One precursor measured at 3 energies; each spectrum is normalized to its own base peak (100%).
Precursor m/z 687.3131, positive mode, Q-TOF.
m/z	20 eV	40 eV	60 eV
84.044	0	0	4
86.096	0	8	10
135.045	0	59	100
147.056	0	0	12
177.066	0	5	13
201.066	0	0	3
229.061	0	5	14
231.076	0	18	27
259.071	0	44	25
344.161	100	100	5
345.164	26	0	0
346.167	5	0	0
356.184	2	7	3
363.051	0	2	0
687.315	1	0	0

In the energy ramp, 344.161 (C18H22N3O4+) starts as the base peak and 135.045 (C8H7O2+) ends as it.
Adduct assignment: [2M+H]+
Fragment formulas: 344.161 C18H22N3O4+, 259.071 C13H11N2O4+, 231.076 C12H11N2O3+, 229.061 C12H9N2O3+, 177.066 C9H9N2O2+, 147.056 C8H7N2O+, 135.045 C8H7O2+
Elemental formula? C18H21N3O4
Structure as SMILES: CC(C)CN1CC(c2nc(Cc3ccc4c(c3)OCO4)no2)CC1=O
